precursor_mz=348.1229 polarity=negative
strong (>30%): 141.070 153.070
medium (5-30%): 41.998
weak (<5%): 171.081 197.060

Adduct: [M-H]-
Neutral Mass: 349.1314
Formula: C21H19NO4
Fragments: 197.060 C13H9O2-; 153.070 C12H9-; 141.070 C11H9-; 41.998 CNO-
Smiles: O=C(NC(Cc1ccc2ccccc2c1)C(=O)O)OCc1ccccc1
Instrument: Orbitrap ID-X
Collision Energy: 60% (normalized)
